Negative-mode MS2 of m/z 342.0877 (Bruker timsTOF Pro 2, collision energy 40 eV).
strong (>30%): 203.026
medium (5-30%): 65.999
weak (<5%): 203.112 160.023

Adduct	[M-H]-
Candidate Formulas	C15H13F4N3O2 (+1.7 ppm), C14H18ClF4NO2 (-3.6 ppm), C10H22N3O6PS (-5.0 ppm), C17H20ClF2NS (-6.8 ppm), C9H18ClF4N3O4 (+8.1 ppm); 84 CHNOPSFCl formulas within 10 ppm
Formula	C15H13F4N3O2
Fragments	203.026 C10H4FN2O2-
Smiles	O=C(Cc1nc2cc(F)ccc2c(=O)[nH]1)N(CC(F)(F)F)C1CC1
